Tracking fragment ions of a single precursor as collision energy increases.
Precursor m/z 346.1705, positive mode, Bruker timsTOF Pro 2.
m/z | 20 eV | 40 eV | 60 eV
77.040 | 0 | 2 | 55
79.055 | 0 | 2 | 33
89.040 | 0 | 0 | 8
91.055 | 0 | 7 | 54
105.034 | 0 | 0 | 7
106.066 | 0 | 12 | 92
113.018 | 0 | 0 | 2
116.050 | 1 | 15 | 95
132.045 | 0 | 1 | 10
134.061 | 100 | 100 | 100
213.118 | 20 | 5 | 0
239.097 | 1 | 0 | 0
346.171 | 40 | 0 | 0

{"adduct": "[M+H]+", "formula": "C17H23N5OS", "smiles": "CCc1nsc(N2CCCN(C(=O)c3ccccc3NC)CC2)n1"}
